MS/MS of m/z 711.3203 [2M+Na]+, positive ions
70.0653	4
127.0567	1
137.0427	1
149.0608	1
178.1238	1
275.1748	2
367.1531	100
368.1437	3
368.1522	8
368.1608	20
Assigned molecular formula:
C18H21FN4O2
Which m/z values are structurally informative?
70.0653 = pyrrolinium (proline/pyrrolidine immonium)
Unsaturation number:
10
Translate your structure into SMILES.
O=C(c1cccc(C)c1F)N1CC(C(N)=O)C(c2cnn(C)c2C)C1
Which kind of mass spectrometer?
Bruker timsTOF Pro 2
Collision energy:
60 eV
Collision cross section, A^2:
276.6
